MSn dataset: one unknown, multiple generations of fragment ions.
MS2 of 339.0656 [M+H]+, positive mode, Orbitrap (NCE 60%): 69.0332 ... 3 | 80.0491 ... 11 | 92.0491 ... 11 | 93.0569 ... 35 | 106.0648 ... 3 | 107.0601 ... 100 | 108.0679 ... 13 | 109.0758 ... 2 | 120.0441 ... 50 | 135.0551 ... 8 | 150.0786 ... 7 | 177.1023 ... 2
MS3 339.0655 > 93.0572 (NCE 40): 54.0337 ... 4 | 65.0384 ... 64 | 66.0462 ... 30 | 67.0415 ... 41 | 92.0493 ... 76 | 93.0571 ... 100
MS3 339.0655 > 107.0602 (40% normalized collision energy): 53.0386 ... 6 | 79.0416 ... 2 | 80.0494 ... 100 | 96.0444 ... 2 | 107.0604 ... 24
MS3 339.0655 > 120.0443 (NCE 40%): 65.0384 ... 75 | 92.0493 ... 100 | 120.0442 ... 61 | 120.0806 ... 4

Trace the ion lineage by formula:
C16H17Cl2N2O2+ -(C10H10Cl2NO2)-> C6H7N+
C16H17Cl2N2O2+ -(C10H10Cl2O2)-> C6H7N2+
C16H17Cl2N2O2+ -(C9H11Cl2NO)-> C7H6NO+
{"formula": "C16H16Cl2N2O2", "smiles": "O=C(CCCOc1ccc(Cl)cc1Cl)NCc1ccncc1", "name": "4-(2,4-dichlorophenoxy)-N-(pyridin-4-ylmethyl)butanamide"}
